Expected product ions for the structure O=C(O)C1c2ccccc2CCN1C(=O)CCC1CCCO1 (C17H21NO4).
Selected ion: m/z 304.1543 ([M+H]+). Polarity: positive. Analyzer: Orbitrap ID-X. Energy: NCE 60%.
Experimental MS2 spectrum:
**Intense, 30-100%** 81.070 [C6H9+]	85.029 [C4H5O2+]	132.081 [C9H10N+]
**Moderate, 5-30%** 57.034 [C3H5O+]	79.054 [C6H7+]	81.034 [C5H5O+]	109.065 [C7H9O+]	127.076 [C7H11O2+]
